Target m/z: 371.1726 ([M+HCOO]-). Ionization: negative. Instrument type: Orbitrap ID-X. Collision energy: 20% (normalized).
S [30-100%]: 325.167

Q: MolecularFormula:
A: C18H22N4O2
Q: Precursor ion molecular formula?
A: C19H23N4O4-
Q: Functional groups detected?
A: amide; alcohol; pyridine; pyrazole
Q: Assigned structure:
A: n1(CC2CC(O)C(NC(=O)c3ccnc4c3CCC4)C2)cccn1
